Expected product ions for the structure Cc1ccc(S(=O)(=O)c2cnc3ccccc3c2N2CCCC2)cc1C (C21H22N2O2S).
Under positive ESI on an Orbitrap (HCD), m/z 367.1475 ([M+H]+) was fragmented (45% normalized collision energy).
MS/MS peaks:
129.0573 : 0.097 (C9H7N+); 143.0729 : 0.596; 153.0369 : 0.038 (C8H9OS+); 156.0807 : 0.070; 157.0760 : 0.046 (C10H9N2+); 158.0839 : 0.046 (C10H10N2+); 159.0678 : 0.033; 169.0761 : 1.000 (C11H9N2+); 170.0838 : 0.568 (C11H10N2+); 171.1043 : 0.046; 197.1073 : 0.183 (C13H13N2+); 367.1472 : 0.350 (C21H23N2O2S+)
